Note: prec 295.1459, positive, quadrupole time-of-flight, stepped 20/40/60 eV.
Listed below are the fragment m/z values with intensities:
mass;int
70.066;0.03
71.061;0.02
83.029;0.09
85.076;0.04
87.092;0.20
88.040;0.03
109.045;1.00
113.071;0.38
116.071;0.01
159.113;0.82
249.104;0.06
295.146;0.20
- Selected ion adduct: [M+H]+
- Which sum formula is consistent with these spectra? C15H19FN2O3
- Assigned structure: CCOC(=O)N1CCN(C(=O)Cc2ccccc2F)CC1
- Compound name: ethyl 4-[2-(2-fluorophenyl)acetyl]piperazine-1-carboxylate
